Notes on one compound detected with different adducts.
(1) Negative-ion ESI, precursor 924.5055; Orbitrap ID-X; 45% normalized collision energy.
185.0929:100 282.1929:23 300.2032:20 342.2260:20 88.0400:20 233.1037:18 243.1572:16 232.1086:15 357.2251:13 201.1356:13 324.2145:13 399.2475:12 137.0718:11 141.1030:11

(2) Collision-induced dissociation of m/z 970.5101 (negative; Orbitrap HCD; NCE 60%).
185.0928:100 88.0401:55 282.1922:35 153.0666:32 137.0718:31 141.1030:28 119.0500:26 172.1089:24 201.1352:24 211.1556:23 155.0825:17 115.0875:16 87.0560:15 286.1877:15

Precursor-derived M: 925.5128 from 924.5055 as [M-H]-; 925.5119 from 970.5101 as [M+HCOO]-.
FORMULA	C43H67N13O10
FRAGMENTS	from the [M-H]- precursor, 342.2260 C14H28N7O3-, 282.1929 C13H24N5O2-, 243.1572 C9H19N6O2-, 185.0929 C8H13N2O3-, 88.0400 C3H6NO2-
CLASS	Organic Polymers > Polypeptides
SMILES	CCC(C)C(NC(=O)C(Cc1ccc(O)cc1)NC(=O)C(NC(=O)C(CCCN=C(N)N)NC(=O)CNC)C(C)C)C(=O)NC(Cc1cnc[nH]1)C(=O)N1CCCC1C(=O)NC(C)C(=O)O
